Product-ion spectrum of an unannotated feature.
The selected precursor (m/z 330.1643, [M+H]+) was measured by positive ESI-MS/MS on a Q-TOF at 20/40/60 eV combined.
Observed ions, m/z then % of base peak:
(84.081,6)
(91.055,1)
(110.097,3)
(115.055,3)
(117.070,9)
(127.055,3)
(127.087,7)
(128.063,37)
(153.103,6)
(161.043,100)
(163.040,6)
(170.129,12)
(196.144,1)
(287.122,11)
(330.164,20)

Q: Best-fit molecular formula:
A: C18H23N3OS
Q: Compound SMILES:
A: CC(NC(=O)NCC1=CCN(C)CC1)c1cc2ccccc2s1
Q: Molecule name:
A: 3-[1-(1-benzothiophen-2-yl)ethyl]-1-[(1-methyl-1,2,3,6-tetrahydropyridin-4-yl)methyl]urea
